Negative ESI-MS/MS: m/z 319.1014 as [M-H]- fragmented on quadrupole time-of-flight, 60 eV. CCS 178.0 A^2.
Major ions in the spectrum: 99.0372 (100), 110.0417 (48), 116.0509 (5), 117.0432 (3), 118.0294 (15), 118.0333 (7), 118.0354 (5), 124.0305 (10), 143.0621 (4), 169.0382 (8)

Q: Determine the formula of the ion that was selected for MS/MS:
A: C15H13F2N4O2-
Q: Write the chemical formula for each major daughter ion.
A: 124.0305 C5H3FN3-; 118.0294 C7H4NO-; 110.0417 C6H5FN-
Q: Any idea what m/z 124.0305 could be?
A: C5H3FN3-
Q: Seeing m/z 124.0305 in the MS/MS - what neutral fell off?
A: C10H10FNO2
Q: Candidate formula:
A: C15H14F2N4O2
Q: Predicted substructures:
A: amide, lactam, benzene ring, pyrazole, aryl fluoride
Q: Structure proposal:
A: C1(NC(=O)c2n[nH]c(C)c2F)CCN(c2ccccc2F)C1=O
